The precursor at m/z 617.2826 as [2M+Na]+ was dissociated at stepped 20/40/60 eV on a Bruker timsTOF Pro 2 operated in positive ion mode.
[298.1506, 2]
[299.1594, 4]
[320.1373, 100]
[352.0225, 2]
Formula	C17H19N3O2
